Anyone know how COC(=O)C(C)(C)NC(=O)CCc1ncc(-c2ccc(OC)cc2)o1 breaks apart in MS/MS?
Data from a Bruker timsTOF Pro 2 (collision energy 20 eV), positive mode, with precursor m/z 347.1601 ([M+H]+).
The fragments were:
188.071	5	C11H10NO2+
229.097	5	C13H13N2O2+
230.082	100	C13H12NO3+
287.140	16	C16H19N2O3+
315.134	8	C17H19N2O4+
347.161	31	C18H23N2O5+
